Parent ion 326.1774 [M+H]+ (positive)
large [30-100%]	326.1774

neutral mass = 325.1703
formula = C18H20FN5
instrument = Orbitrap ID-X
collision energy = 20% (normalized)
